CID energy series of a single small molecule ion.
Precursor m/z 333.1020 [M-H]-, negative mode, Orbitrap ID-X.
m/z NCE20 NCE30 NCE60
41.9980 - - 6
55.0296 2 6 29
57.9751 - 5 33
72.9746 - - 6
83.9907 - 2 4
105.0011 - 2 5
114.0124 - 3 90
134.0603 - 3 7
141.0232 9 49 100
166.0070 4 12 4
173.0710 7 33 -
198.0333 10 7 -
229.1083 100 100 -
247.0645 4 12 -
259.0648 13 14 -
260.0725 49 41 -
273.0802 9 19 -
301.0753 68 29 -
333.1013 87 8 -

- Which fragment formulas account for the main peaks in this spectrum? 301.0753 C14H13N4O2S-, 273.0802 C13H13N4OS-, 259.0648 C12H11N4OS-, 247.0645 C11H11N4OS-, 229.1083 C12H13N4O-, 166.0070 C6H4N3OS-
- Anyone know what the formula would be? C15H18N4O3S
- Candidate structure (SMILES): COC(=O)CSc1nnc(CNC(=O)c2cccc(C)c2)n1C
